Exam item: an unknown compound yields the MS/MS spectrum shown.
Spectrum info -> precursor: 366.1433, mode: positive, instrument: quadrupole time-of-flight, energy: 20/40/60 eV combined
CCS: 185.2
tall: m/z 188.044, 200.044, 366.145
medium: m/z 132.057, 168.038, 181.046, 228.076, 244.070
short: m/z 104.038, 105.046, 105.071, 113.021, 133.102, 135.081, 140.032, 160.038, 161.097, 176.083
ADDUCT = [M+H]+
FORMULA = C18H18F3N3O2
SMILES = Cc1cc(C)cc(OCC(O)Cn2nc(C(F)(F)F)c3cnccc32)c1
